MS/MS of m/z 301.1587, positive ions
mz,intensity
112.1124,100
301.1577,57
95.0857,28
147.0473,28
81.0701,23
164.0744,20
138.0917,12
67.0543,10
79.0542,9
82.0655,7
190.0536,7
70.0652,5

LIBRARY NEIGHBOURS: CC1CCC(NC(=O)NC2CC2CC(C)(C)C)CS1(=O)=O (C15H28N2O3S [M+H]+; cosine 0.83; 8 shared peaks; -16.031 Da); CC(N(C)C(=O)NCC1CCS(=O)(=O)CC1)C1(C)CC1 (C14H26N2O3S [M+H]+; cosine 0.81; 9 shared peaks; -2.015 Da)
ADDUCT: [M+H]+
FORMULA: C14H24N2O3S
GROUPS: sulfone; urea
SMILES: O=C(NCC1CCS(=O)(=O)CC1)NCC1(C2CC2)CC1
NAME: 3-({[1,1'-bi(cyclopropane)]-1-yl}methyl)-1-[(1,1-dioxo-1lambda6-thian-4-yl)methyl]urea
INSTRUMENT: Bruker timsTOF Pro 2
COLLISION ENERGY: stepped 20/40/60 eV
CCS: 170.2
